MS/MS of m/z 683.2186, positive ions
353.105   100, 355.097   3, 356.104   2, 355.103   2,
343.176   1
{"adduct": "[2M+Na]+", "formula": "C16H18N4O2S", "precursor_ion": "C32H36N8NaO4S2+", "instrument": "Bruker timsTOF Pro 2", "collision_energy": "stepped 20/40/60 eV", "ccs": "273.9"}
